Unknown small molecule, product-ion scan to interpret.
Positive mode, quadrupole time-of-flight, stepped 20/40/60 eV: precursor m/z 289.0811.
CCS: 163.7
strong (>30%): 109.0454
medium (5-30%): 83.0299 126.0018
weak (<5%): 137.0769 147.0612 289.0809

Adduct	[M+H]+
Formula	C15H13FN2OS
Name	N-[(4-fluorophenyl)methyl]-2-methyl-N-(prop-2-yn-1-yl)-1,3-thiazole-4-carboxamide
Smiles	C#CCN(Cc1ccc(F)cc1)C(=O)c1csc(C)n1
